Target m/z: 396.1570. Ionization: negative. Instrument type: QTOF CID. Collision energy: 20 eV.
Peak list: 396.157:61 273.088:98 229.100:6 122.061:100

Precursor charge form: [M-H]-. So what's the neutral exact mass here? 397.1638. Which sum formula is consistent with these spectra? C21H23N3O5. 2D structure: O=C(Nc1ccc(C(=O)N2CCC(C(=O)O)CC2)cc1)c1noc2c1CCCC2.
